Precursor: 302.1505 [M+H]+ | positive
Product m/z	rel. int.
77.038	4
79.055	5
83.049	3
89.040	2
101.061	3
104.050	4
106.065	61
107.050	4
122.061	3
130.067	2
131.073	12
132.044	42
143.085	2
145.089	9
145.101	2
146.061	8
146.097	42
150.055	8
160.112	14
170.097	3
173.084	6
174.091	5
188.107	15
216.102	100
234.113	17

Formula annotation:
C16H19N3O3
Key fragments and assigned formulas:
216.102 C13H14NO2+; 146.097 C10H12N+; 106.065 C7H8N+
Name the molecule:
2,2-dimethyl-3-({3-[(1H-pyrazol-1-yl)methyl]phenyl}carbamoyl)propanoic acid
Output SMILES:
CC(C)(CC(=O)Nc1cccc(Cn2cccn2)c1)C(=O)O
Instrument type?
Bruker timsTOF Pro 2
Which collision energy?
40 eV
CCS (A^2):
169.0
